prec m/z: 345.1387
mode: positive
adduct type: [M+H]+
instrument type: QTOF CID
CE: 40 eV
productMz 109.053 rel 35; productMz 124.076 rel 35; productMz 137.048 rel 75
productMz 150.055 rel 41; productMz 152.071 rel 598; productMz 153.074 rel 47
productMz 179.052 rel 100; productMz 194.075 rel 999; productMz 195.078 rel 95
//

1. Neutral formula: C17H20N4O2S
2. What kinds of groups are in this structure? methoxy, aniline nitrogen, pyridine, thiophene, pyrimidine
3. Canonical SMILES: c1(C)[nH]cc(CN(C)c2ncnc3sc(CC)cc23)c(=O)c1OC
